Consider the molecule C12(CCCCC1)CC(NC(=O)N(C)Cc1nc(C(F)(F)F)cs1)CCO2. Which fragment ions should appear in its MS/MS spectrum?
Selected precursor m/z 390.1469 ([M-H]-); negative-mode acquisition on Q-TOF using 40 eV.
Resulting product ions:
81.975 -- 15
131.972 -- 4
151.979 -- 61
196.002 -- 2
196.999 -- 5
197.007 -- 35
198.015 -- 6
350.134 -- 100
Collision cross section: 203.0
